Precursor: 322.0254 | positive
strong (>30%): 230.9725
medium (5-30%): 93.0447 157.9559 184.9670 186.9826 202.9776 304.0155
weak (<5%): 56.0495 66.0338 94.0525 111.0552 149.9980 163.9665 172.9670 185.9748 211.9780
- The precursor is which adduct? [M+H]+
- Monoisotopic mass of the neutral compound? 321.0184
- Candidate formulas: C12H9ClN5O2P (-0.4 ppm), C13H9Cl2N5O (-0.9 ppm), C9H9F2N5O2S2 (+4.8 ppm), C13H5F2N3O5 (-5.0 ppm); 44 CHNOPSFCl formulas within 5 ppm
- Deduce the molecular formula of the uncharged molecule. C13H9Cl2N5O
- Top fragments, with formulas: 186.9826 C7H5Cl2N2+, 184.9670 C7H3Cl2N2+, 93.0447 C5H5N2+
- Predicted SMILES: O=C(NNc1ccccn1)c1cn2cc(Cl)cc(Cl)c2n1
- Instrument: Orbitrap ID-X
- Energy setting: NCE 60%
